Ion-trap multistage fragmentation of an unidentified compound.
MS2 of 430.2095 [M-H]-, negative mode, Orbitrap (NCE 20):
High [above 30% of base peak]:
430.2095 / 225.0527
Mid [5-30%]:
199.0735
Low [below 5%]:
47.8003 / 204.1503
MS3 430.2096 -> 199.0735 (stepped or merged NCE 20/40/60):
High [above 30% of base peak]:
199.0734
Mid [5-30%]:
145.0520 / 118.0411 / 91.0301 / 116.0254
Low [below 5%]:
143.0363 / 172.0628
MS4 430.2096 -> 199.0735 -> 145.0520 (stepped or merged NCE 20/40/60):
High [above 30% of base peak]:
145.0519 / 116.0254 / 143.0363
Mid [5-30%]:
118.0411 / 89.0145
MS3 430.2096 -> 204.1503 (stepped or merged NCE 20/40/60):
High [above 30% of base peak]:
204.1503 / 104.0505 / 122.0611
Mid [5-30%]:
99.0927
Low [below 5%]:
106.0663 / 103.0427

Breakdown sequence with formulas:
C22H24N9O- -(C13H17N3O)-> C9H7N6- -(C2H2N2)-> C7H5N4-
C22H24N9O- -(C10H6N6O)-> C12H18N3-
FORMULA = C22H25N9O
SMILES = C1CN(Cc2ccc(NC(=O)c3[nH]ncc3Nc3ncnc4[nH]ccc34)cc2)CCN1C
